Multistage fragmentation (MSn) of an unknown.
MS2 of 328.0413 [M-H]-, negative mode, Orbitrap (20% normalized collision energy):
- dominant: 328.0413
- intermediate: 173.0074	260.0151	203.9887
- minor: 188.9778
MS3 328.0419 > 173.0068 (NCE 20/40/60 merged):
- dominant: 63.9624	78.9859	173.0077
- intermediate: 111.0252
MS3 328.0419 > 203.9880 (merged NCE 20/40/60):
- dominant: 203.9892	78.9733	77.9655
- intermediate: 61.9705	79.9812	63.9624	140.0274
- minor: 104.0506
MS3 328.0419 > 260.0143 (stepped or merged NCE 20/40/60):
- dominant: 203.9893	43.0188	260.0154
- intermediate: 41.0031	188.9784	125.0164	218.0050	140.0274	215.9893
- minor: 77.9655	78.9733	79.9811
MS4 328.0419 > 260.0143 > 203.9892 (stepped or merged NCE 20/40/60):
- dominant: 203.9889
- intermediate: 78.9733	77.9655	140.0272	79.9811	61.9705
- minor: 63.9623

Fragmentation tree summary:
C14H15ClNO4S- -(C7H8O2)-> C7H7ClNO2S-
C14H15ClNO4S- -(C4H4O)-> C10H11ClNO3S- -(C3H4O)-> C7H7ClNO2S-
formula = C14H16ClNO4S
smiles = Cc1c(Cl)cccc1S(=O)(=O)NCCC(O)c1ccco1
